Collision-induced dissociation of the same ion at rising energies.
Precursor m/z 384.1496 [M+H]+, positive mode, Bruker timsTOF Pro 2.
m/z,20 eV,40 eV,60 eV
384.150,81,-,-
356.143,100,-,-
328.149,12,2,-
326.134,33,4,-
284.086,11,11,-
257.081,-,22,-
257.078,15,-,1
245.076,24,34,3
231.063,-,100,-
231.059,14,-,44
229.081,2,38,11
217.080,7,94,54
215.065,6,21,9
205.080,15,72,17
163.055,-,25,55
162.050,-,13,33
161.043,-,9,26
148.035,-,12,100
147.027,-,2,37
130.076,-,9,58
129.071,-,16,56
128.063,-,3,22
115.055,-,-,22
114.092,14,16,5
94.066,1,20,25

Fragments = 231.059 C12H11N2OS+, 215.065 C12H11N2S+, 205.080 C11H13N2S+
Formula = C19H21N5O2S
Smiles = Cc1ccc(-c2csc(NC(=O)c3cn(CC4(C)COC4)nn3)n2)c(C)c1
